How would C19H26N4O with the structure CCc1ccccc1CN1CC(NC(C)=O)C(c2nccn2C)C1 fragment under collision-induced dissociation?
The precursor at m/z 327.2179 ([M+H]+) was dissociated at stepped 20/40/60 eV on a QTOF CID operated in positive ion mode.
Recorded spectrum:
BIG PEAKS [over 30%]: [119.086, 327.219]
MID-SIZE PEAKS [5 to 30%]: [91.055, 117.070, 121.077, 180.114, 268.182]
SMALL PEAKS [up to 5%]: [77.039, 103.055, 104.062, 115.055, 148.088, 239.154]
Collision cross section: 178.5
